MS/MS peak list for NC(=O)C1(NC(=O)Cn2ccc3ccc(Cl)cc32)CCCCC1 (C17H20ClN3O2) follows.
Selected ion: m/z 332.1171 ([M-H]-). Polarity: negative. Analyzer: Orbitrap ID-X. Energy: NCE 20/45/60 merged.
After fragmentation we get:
strong (>30%): 332.117 [C17H19ClN3O2-] 167.082 [C8H11N2O2-]
medium (5-30%): 314.106 [C17H17ClN3O-] 190.006 [C10H5ClNO-] 150.011 [C8H5ClN-] 141.103 [C7H13N2O-] 41.998 [CNO-]
